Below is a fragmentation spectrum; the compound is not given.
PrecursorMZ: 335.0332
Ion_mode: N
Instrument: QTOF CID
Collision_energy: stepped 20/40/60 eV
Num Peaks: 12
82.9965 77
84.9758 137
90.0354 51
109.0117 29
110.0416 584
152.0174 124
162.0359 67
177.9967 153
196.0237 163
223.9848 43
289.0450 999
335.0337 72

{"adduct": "[M-H]-", "formula": "C15H13FN2O2S2", "groups": "amide, thioether, benzene ring, thiophene, aryl fluoride", "smiles": "C(=O)(Nc1cccc(F)c1)C1CSCN1C(=O)c1ccsc1", "name": "N-(3-fluorophenyl)-3-(thiophene-3-carbonyl)-1,3-thiazolidine-4-carboxamide"}
